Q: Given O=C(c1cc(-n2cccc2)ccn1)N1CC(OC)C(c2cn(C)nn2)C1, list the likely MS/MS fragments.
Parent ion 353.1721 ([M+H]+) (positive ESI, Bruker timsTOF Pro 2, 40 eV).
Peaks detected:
strong (>30%): 143.0608 [C9H7N2+]
medium (5-30%): 122.0843 [C7H10N2+] 107.0610 [C6H7N2+] 275.1299 116.0499 94.0656 [C6H8N+] 234.1032 [C15H12N3+] 161.0717 [C9H9N2O+]
Collision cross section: 185.2
